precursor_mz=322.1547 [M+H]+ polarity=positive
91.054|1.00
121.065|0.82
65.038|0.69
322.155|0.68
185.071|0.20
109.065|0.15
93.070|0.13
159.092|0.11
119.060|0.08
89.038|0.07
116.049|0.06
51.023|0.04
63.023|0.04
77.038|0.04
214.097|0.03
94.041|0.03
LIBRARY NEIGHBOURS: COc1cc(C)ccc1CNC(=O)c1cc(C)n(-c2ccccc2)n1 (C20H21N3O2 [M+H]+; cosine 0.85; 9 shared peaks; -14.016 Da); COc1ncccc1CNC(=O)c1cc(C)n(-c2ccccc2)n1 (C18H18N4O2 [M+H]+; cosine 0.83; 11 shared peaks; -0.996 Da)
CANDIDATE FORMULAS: C19H19N3O2 (-0.9 ppm), C13H24ClF4NO (-2.6 ppm), C8H21F2N5O6 (+4.5 ppm); 17 CHNOPSFCl formulas within 5 ppm
FORMULA: C19H19N3O2
FRAGMENTS: 121.065 C8H9O+, 91.054 C7H7+, 65.038 C5H5+
RDBE: 12
SMILES: COc1ccccc1CNC(=O)c1cc(C)nn1-c1ccccc1
INSTRUMENT: Orbitrap ID-X, MSn scans merged into one pseudo-MS2
COLLISION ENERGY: NCE 20/30/40/45/60 merged
